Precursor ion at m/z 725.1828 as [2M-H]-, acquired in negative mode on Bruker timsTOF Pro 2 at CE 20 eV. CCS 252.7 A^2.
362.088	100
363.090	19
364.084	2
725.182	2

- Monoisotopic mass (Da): 363.0952
- So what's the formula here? C15H19F2NO5S
- Formula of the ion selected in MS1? C30H37F4N2O10S2-
- Unsaturation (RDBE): 6
